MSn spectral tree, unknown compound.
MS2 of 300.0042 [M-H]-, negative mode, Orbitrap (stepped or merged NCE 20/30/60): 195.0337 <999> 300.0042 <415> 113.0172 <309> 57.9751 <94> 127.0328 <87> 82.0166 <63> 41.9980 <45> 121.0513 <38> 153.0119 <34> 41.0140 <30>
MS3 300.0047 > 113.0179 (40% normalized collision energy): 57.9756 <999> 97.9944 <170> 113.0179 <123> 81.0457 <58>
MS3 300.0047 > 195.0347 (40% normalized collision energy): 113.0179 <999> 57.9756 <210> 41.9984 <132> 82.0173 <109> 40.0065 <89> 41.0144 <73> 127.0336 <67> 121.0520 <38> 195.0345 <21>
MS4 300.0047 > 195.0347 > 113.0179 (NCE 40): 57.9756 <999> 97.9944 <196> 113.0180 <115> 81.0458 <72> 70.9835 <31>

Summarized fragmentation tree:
C9H10N5OS3- -(C5H5N3OS2)-> C4H5N2S-
Question: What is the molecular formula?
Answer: C9H11N5OS3
Question: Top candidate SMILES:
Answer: S(CC(=O)Nc1nnc(SC)s1)c1nccn1C
